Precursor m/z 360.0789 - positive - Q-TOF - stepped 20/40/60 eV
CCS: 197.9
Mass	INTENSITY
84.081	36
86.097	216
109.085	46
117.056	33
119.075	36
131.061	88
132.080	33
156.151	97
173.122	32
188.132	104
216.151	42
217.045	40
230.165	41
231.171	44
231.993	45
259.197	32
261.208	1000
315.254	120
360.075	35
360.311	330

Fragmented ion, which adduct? [M+H]+
From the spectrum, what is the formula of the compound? C14H18ClN3O4S
What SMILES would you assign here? O1CCN(C(=O)c2cc(S(=O)(=O)NC)ccc2Cl)C2CNCC12
